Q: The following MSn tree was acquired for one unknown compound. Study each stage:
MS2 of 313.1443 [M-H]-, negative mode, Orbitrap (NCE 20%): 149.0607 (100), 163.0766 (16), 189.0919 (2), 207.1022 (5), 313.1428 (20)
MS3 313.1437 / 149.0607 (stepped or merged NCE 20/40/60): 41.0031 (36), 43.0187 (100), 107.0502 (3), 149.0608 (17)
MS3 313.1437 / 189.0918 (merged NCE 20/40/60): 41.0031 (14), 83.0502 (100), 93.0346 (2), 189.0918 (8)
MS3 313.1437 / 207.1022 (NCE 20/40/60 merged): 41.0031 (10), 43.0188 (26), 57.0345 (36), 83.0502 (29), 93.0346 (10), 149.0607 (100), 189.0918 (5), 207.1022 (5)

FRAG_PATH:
C19H21O4-, minus C10H12O2 gives C9H9O2-
C19H21O4-, minus C7H8O2 gives C12H13O2-
C19H21O4-, minus C7H6O gives C12H15O3-
- What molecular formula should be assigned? C19H22O4
- What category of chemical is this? Linear diarylheptanoids
- Classification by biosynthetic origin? Shikimates and Phenylpropanoids > Diarylheptanoids
- Structure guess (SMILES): O=C(CCc1ccc(O)cc1)CC(O)CCc1ccc(O)cc1
- What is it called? Platyphyllonol
